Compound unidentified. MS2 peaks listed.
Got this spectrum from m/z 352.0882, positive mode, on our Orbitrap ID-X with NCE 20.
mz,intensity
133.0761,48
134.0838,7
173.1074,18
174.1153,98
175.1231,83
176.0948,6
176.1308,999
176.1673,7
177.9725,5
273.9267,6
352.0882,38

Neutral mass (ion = [M+H]+): 352.0882 - 1.0073 = 351.0809 Da.
Taking C16H18ClN3O2S from the 56 candidates at 5 ppm (+0.3 ppm error, RDBE 9).
My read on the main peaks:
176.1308 C11H16N2+, loss of C5H3ClNO2S
175.1231 C11H15N2+, loss of C5H4ClNO2S
174.1153 C11H14N2+, loss of C5H5ClNO2S
133.0761 C8H9N2+, loss of C8H10ClNO2S
Taken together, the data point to CC1CN(C)c2ccccc2N(S(=O)(=O)c2cncc(Cl)c2)C1 (C16H18ClN3O2S).
Stereo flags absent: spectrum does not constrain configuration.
